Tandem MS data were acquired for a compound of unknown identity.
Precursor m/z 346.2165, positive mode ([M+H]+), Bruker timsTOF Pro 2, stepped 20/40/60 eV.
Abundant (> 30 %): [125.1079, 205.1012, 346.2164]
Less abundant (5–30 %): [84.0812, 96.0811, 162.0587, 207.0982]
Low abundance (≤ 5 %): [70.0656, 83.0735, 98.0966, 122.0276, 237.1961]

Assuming [M+H]+, subtracting the adduct gives 346.2165 - 1.0073 = 345.2092 Da for the neutral.
Of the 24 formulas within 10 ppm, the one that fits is C16H31N3O3S (+1.8 ppm, RDBE 3).
Here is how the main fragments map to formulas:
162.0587 C6H12NO2S+, loss of C10H20N2O
125.1079 C7H13N2+, loss of C9H19NO3S
98.0966 C6H12N+, loss of C10H20N2O3S
96.0811 C6H10N+, loss of C10H22N2O3S
84.0812 C5H10N+, loss of C11H22N2O3S; tetrahydropyridinium (piperidine type)
83.0735 C5H9N+, loss of C11H23N2O3S
70.0656 C4H8N+, loss of C12H24N2O3S
Which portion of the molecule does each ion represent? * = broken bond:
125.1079 *CN1CCC(N(*)C)CC1
98.0966 *NC1CCCCC1
96.0811 *NC1CCCCC1
84.0812 *C1CCN(*)CC1
The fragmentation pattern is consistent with CN(C1CCN(CCC(=O)NC2CCCCC2)CC1)S(C)(=O)=O, formula C16H31N3O3S.
